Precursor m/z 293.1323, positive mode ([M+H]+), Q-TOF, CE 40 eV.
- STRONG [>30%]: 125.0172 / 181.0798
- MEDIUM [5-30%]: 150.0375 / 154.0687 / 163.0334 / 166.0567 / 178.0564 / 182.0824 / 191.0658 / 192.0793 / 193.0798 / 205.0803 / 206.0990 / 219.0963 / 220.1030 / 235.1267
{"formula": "C15H20N2O2S", "smiles": "CC(C)(C)c1cc(NC(=O)COCC2CC2)c(C#N)s1"}
